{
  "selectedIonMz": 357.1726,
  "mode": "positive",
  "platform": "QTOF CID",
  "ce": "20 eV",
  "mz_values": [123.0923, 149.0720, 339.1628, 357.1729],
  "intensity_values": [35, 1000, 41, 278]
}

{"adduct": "[M+H]+", "neutral_mass": "356.1649", "formula": "C19H21FN4O2", "fragments": "339.1628 C19H20FN4O+", "groups": "amide; lactam; benzene ring; pyrazole; aryl fluoride", "smiles": "O=C(NC1CCCN(c2ccccc2F)C1=O)c1cnn2c1CCCC2"}
